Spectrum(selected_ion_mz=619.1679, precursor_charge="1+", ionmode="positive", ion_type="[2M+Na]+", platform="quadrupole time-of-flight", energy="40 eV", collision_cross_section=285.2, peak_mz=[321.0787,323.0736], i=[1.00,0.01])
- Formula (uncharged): C15H14N4OS
- Peak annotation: 321.0787 C15H14N4NaOS+
